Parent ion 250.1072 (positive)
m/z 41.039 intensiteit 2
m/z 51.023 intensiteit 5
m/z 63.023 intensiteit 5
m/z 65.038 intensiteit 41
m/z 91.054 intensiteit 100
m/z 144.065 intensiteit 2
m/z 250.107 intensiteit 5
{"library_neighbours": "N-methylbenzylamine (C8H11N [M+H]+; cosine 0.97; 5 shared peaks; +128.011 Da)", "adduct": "[M+H]+", "candidate_formulas": "C11H17F2NOS (+0.1 ppm), C13H15NO4 (-0.7 ppm), C7H16N5O3P (+3.4 ppm); 6 CHNOPSFCl formulas within 5 ppm", "formula": "C13H15NO4", "smiles": "N1(Cc2ccccc2)C(=O)COC(C)C1C(=O)O", "instrument": "Orbitrap ID-X, MSn scans merged into one pseudo-MS2", "collision_energy": "stepped or merged NCE 15/20/30/40/60"}
